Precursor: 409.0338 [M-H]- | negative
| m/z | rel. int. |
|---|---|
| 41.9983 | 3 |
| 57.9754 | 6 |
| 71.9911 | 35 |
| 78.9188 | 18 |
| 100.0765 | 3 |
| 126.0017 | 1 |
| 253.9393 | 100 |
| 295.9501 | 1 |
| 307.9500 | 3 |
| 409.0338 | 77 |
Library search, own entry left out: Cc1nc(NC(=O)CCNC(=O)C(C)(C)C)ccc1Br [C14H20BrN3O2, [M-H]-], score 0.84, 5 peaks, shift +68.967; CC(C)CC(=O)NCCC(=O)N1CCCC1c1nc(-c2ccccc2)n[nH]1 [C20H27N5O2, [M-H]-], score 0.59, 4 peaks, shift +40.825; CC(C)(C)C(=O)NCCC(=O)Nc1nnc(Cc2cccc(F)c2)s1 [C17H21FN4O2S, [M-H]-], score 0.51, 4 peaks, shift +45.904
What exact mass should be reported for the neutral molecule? 410.0412
Predicted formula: C16H19BrN4O2S
Diagnostic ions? 78.9188 = bromide; 41.9983 = cyanate
Detected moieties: amide, pyridine, thiazole, aryl bromide
Inferred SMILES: CC(C)(C)C(=O)NCCC(=O)Nc1nc(-c2ccc(Br)cn2)cs1
Which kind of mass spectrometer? Orbitrap ID-X, MSn scans merged into one pseudo-MS2
CE: NCE 20/40/45/60 merged
